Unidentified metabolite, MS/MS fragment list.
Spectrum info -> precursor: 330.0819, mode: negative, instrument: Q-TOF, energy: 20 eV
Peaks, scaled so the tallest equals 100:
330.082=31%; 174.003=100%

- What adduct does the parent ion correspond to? [M-H]-
- what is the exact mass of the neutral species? 331.0890
- Deduce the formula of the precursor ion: C14H17FNO5S-
- Write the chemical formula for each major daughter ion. 174.003 C6H5FNO2S-
- What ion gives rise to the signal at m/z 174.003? C6H5FNO2S-
- Which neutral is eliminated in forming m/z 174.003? C8H12O3
- Molecular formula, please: C14H18FNO5S
- How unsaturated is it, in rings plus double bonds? 6
- Key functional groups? carboxylic acid, sulfonamide, benzene ring, aryl fluoride
- Structural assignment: O=C(O)C(CNS(=O)(=O)c1ccccc1F)C1CCOCC1
